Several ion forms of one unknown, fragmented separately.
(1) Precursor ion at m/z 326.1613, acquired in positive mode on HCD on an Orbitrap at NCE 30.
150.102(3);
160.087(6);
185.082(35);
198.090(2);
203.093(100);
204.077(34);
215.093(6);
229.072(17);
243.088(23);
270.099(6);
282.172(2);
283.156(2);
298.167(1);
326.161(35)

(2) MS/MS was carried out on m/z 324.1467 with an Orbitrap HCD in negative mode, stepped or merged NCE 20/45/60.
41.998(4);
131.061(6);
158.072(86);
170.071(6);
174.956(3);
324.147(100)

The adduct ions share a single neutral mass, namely 325.1540 from 326.1613 as [M+H]+, 325.1540 from 324.1467 as [M-H]-.
{"formula": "C17H19N5O2", "fragments": "from the [M+H]+ precursor, 270.099 C13H12N5O2+, 203.093 C10H11N4O+, 185.082 C10H9N4+, 160.087 C9H10N3+", "smiles": "CC(C)(C)c1cc(NC(=O)c2ccc3nc(C4CC4)cn3n2)on1", "name": "N-(3-tert-butyl-1,2-oxazol-5-yl)-2-cyclopropylimidazo[1,2-b]pyridazine-6-carboxamide"}
